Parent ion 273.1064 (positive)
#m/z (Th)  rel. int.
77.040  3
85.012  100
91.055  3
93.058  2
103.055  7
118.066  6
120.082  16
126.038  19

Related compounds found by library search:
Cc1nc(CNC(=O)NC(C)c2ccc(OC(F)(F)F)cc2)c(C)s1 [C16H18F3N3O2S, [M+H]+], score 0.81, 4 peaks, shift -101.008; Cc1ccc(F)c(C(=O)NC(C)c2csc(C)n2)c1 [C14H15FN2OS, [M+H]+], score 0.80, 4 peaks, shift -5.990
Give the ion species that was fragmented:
[M+H]+
Neutral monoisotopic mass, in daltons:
272.0983
Candidate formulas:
C15H16N2OS (+2.9 ppm), C13H21O2PS (-3.2 ppm), C9H18F2N2O3S (-5.5 ppm), C11H16N2O6 (-6.3 ppm); 29 CHNOPSFCl formulas within 10 ppm
Formula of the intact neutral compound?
C15H16N2OS
Ion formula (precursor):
C15H17N2OS+
Functional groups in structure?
amide, benzene ring, thiazole
Putative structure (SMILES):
Cc1nc(CC(=O)N2CCc3ccccc32)c(C)s1
Give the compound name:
1-(2,3-dihydro-1H-indol-1-yl)-2-(2,5-dimethyl-1,3-thiazol-4-yl)ethan-1-one
Instrument:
Bruker timsTOF Pro 2
Collision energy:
60 eV
CCS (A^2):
164.0
